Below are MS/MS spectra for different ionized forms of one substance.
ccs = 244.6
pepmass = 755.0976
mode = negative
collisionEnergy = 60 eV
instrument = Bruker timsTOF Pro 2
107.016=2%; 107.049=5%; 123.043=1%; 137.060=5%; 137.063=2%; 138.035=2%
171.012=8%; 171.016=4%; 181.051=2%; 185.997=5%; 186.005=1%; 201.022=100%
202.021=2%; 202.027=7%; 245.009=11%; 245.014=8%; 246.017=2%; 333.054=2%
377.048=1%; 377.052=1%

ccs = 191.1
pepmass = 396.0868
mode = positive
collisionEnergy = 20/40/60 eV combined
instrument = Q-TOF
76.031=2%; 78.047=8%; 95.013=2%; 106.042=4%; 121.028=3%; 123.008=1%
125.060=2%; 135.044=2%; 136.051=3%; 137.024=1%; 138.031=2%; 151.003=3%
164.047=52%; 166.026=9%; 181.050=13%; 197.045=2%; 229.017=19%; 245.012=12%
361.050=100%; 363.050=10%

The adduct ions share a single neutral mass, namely 378.0524 from 755.0976 as [2M-H]-, 378.0530 from 396.0868 as [M+NH4]+.
FORMULA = C16H14N2O7S
FRAGMENTS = from the [2M-H]- precursor, 201.022 C8H9O4S-; 171.012 C7H7O3S-; 137.060 C8H9O2-; 107.049 C7H7O-
SMILES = COc1cc(S(=O)(=O)Nc2cc(C#N)ccc2O)cc(C(=O)O)c1OC
